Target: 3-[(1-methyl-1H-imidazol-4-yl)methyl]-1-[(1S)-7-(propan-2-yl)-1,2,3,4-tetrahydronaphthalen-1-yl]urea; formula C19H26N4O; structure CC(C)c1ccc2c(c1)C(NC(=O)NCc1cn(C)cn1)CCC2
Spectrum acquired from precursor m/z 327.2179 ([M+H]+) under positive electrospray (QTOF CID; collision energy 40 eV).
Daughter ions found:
peak_list = [(91.0546, 2, "C7H7+"), (95.0610, 100, "C5H7N2+"), (112.0877, 6, "C5H10N3+"), (117.0702, 2, "C9H9+"), (131.0861, 43, "C10H11+"), (173.1331, 18, "C13H17+")]
CCS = 185.9
